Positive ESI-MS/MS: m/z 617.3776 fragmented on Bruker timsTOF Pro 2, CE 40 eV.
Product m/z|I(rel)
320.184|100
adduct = [2M+Na]+
neutral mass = 297.1940
formula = C16H27NO4
fragments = 320.184 C16H27NNaO4+
